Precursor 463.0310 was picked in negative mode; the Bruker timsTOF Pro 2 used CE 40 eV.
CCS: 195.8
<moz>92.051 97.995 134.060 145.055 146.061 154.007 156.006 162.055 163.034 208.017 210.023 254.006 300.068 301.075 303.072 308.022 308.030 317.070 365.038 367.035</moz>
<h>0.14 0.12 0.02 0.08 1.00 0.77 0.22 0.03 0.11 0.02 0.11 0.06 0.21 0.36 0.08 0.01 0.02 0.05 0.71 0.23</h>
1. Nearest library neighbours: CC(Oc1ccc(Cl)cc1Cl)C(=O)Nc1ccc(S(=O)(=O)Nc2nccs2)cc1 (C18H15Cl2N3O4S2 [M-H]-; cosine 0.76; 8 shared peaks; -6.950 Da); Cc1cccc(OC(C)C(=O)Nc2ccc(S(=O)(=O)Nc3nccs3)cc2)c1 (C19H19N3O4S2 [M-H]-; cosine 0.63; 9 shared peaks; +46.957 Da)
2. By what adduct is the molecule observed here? [M-H]-
3. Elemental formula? C19H17ClN4O4S2
4. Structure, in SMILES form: O=S(=O)(Nc1nccs1)c1ccc(NC(=O)CCNC(=O)c2ccc(Cl)cc2)cc1
